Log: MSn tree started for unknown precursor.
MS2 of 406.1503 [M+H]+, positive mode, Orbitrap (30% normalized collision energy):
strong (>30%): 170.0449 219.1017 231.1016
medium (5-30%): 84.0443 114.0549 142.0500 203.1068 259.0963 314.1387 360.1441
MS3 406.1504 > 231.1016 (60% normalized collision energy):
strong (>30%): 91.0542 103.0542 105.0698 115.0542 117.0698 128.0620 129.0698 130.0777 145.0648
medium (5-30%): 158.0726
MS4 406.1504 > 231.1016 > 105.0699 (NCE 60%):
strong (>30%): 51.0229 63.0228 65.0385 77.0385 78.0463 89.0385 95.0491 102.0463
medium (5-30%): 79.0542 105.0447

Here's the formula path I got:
C20H24NO8+ -(C6H9NO5)-> C14H15O3+
1. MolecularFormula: C20H23NO8
2. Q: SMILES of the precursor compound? CCCc1cc(=O)oc2c(C)c(OCC(=O)NC(CCC(=O)O)C(=O)O)ccc12
3. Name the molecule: EiM07-16914
